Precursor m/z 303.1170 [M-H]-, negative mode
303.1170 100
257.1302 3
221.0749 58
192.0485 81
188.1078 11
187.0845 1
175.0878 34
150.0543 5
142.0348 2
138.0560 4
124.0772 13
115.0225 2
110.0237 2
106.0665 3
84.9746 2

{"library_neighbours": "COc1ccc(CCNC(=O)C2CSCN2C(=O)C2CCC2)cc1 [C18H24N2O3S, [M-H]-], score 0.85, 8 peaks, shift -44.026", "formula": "C16H20N2O2S", "name": "3-cyclobutanecarbonyl-N-(2-methylphenyl)-1,3-thiazolidine-4-carboxamide", "smiles": "Cc1ccccc1NC(=O)C1CSCN1C(=O)C1CCC1", "instrument": "Bruker timsTOF Pro 2", "collision_energy": "20 eV", "ccs": "181.8"}
